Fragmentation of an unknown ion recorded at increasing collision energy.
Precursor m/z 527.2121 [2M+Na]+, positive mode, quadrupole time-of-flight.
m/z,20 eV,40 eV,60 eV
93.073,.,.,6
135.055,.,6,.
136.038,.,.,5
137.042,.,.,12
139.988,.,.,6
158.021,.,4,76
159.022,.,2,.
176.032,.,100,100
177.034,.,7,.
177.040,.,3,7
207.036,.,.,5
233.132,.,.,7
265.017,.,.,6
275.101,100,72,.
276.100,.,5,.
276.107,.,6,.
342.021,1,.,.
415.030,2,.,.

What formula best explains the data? C12H16N2O4. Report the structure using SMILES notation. CCCN(CC(=O)O)C(=O)c1ccc(C)[nH]c1=O. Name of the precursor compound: 2-[1-(6-methyl-2-oxo-1,2-dihydropyridin-3-yl)-N-propylformamido]acetic acid.
